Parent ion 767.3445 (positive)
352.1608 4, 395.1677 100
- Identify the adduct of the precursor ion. [2M+Na]+
- Mass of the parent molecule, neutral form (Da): 372.1773
- So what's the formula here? C17H23F3N4O2
- What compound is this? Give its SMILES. CCCC(NC(N)=O)C(=O)NC1CCN(c2ccccc2C(F)(F)F)C1
- MS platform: Bruker timsTOF Pro 2
- Which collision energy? 60 eV
- CCS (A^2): 276.9
